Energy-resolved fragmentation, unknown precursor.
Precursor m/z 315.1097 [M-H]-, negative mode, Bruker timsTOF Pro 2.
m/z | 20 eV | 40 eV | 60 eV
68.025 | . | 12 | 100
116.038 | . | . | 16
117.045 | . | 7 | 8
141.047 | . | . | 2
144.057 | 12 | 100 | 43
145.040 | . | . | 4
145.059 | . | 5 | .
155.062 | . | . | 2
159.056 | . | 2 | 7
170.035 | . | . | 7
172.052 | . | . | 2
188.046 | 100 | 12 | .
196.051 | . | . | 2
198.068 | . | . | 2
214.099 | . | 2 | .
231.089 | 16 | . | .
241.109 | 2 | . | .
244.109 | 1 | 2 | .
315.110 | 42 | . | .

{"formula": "C15H16N4O4", "smiles": "O=C(O)CC1CN(C(=O)c2cccc(-n3cncn3)c2)CCO1"}
